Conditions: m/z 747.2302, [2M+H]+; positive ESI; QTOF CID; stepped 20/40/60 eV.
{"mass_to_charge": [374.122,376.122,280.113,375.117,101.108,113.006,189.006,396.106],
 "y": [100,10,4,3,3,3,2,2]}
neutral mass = 373.1130
formula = C15H23N3O4S2
name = 4-acetyl-N-{[5-(ethanesulfonyl)thiophen-2-yl]methyl}-1,4-diazepane-1-carboxamide
smiles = CCS(=O)(=O)c1ccc(CNC(=O)N2CCCN(C(C)=O)CC2)s1
